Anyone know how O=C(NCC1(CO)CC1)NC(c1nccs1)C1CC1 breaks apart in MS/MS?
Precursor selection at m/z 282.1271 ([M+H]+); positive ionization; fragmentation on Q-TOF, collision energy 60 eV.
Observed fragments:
[
* 78.034[34] <C5H4N+>
* 94.066[36] <C6H8N+>
* 96.003[39] <C5H4S+>
* 98.007[222] <C4H4NS+>
* 104.050[25]
* 105.058[64]
* 111.027[33]
* 123.014[999] <C6H5NS+>
* 136.022[489] <C7H6NS+>
* 138.038[331] <C7H8NS+>
]
